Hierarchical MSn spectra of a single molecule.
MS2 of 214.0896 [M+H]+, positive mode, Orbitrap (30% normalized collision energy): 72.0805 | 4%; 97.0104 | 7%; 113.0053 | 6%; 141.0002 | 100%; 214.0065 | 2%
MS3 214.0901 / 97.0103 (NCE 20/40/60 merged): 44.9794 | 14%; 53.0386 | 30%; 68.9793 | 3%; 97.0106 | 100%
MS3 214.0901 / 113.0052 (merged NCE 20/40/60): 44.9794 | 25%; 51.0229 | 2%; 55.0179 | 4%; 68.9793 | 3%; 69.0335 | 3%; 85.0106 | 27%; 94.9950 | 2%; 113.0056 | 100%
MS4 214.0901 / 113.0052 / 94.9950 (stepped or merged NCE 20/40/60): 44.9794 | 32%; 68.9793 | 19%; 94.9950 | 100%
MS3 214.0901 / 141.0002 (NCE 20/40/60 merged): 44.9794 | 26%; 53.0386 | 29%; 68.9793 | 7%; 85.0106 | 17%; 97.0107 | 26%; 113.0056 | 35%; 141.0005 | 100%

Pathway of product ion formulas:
C10H16NO2S+, minus C5H11NO2 gives C5H5S+
C10H16NO2S+, minus C5H11NO gives C5H5OS+, minus H2O gives C5H3S+
C10H16NO2S+, minus C4H11N gives C6H5O2S+
- Composition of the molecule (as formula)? C10H15NO2S
- Compound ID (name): 5-[(diethylamino)methyl]thiophene-2-carboxylic acid
- Canonical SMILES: CCN(CC)Cc1ccc(C(=O)O)s1
